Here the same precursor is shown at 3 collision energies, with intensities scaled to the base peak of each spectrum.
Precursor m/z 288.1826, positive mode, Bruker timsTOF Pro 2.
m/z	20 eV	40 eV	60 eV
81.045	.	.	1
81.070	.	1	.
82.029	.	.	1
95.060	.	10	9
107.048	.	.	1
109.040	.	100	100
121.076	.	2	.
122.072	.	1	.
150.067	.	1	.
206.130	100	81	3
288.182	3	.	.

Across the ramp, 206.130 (C11H16N3O+) is the base peak at the low end and 109.040 (C5H5N2O+) at the high end.
ADDUCT	[M+H]+
FRAGMENTS	206.130 C11H16N3O+; 109.040 C5H5N2O+
FORMULA	C15H21N5O
SMILES	Cc1cnn(CC2CCCCN2C(=O)c2ccnn2C)c1
